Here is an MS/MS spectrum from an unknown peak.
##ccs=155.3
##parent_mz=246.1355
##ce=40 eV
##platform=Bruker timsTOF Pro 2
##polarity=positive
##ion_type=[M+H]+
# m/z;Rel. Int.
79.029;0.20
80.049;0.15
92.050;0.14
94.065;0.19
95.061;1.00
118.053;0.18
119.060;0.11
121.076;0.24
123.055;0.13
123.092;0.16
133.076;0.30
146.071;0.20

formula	C12H15N5O
smiles	Cn1cc(C2OCCC2Nc2cnccn2)cn1
